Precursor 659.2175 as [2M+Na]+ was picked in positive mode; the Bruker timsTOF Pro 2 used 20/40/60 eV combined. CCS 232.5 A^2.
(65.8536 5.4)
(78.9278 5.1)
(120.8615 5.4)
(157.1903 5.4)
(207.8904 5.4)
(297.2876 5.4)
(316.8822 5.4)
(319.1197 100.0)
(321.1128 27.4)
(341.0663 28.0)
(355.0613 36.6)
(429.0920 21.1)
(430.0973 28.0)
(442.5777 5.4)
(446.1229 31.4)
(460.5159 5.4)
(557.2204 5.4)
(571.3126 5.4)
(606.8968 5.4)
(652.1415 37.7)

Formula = C17H19ClN2O2
Precursor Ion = C34H38Cl2N4NaO4+
Rdbe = 9
